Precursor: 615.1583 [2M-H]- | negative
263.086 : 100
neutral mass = 308.0831
formula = C14H16N2O4S
instrument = Bruker timsTOF Pro 2
collision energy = 40 eV
ccs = 232.6
